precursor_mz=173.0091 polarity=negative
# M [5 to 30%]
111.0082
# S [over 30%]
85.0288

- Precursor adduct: [M-H]-
- Formula: C6H6O6
- Neutral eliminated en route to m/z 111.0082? CH2O3
- Can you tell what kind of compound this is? Carboxylic acids and derivatives / Tricarboxylic acids and derivatives
- Biosynthetic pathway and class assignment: Fatty acids / Fatty Acids and Conjugates
- Compound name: cis-Aconitic acid
- Candidate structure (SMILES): C(=CC(=O)O)(CC(=O)O)C(=O)O
- From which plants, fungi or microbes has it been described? Oryza sativa, Homo sapiens, Aconitum japonicum, Aconitum barbatum
- MS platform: Orbitrap ID-X
- Which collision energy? NCE 60
